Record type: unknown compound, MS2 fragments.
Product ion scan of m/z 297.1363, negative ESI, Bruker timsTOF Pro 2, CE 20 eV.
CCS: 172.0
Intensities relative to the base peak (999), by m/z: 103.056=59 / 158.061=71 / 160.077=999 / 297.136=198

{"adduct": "[M-H]-", "neutral_mass": "298.1430", "formula": "C16H18N4O2", "rdbe": "10", "smiles": "CCn1nccc1NC(=O)C1CN(C)C(=O)c2ccccc21"}
